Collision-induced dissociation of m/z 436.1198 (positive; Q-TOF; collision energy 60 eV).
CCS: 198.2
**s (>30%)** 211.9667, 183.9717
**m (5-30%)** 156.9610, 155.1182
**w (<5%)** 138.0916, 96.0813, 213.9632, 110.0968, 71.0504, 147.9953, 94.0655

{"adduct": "[M+H]+", "formula": "C21H23Cl2N3O3", "smiles": "CCCc1onc(-c2c(Cl)cccc2Cl)c1C(=O)N1CCC2(CC1)CNC(=O)C2"}
